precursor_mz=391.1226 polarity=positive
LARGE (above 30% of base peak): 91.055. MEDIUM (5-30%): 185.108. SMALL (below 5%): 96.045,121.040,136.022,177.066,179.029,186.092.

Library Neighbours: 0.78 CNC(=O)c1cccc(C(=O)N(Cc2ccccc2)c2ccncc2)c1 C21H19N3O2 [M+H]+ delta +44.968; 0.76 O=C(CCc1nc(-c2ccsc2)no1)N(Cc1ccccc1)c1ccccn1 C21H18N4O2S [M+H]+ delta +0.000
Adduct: [M+H]+
Candidate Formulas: C15H23ClF4N2OS (-0.6 ppm), C21H18N4O2S (+0.7 ppm), C10H21ClF2N8O2S (-3.0 ppm), C20H23Cl2F3 (+6.2 ppm), C13H25F2N2O5PS (-9.4 ppm); 157 CHNOPSFCl formulas within 10 ppm
Formula: C21H18N4O2S
Fragments: 185.108 C12H13N2+, 179.029 C8H7N2OS+, 91.055 C7H7+
Smiles: O=C(CCc1nc(-c2ccsc2)no1)N(Cc1ccccc1)c1ccncc1
Name: N-benzyl-N-(pyridin-4-yl)-3-[3-(thiophen-3-yl)-1,2,4-oxadiazol-5-yl]propanamide
Instrument: Bruker timsTOF Pro 2
Collision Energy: 40 eV
Ccs: 190.0
